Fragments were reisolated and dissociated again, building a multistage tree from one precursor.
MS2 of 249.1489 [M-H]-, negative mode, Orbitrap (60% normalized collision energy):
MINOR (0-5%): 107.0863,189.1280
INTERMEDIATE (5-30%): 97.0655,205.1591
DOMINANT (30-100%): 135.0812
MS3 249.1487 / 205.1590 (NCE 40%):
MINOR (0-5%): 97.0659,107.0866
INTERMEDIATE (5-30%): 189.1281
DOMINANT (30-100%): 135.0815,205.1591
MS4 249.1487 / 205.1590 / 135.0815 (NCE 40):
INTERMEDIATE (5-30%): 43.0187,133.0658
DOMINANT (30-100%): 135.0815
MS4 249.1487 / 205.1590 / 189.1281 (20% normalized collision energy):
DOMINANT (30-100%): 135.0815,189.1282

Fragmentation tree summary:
C15H21O3-, minus CO2 gives C14H21O-, minus C5H10 gives C9H11O-
C15H21O3-, minus CO2 gives C14H21O-, minus CH4 gives C13H17O-
Deduce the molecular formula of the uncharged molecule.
C15H22O3
Can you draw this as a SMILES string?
C=C(C(=O)O)C1CCC2(C)CCCC(=C)C2C1O
